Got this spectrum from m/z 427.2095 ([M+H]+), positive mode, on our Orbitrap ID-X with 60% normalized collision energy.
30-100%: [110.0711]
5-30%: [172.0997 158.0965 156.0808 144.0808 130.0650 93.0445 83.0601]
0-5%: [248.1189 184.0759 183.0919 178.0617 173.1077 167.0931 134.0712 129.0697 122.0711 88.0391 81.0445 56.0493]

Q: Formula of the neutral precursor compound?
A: C21H26N6O4
Q: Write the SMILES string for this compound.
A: Cc1[nH]c2ccccc2c1CC(NC(=O)C(N)Cc1cnc[nH]1)C(=O)NC(C)C(=O)O
Q: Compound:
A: His-[D-2-ME-Trp]-Ala
